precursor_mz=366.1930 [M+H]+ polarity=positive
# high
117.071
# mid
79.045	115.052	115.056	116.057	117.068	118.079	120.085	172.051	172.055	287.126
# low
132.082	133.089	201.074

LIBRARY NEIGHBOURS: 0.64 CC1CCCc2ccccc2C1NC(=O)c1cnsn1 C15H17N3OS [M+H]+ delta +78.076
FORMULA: C20H23N5O2
SMILES: C1CN(C(=O)c2cc(C)n(Cc3ccco3)c2C)CCN1c1ncccn1
NAME: 2-(4-{1-[(furan-2-yl)methyl]-2,5-dimethyl-1H-pyrrole-3-carbonyl}piperazin-1-yl)pyrimidine
INSTRUMENT: Bruker timsTOF Pro 2
COLLISION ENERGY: 40 eV
CCS: 195.4
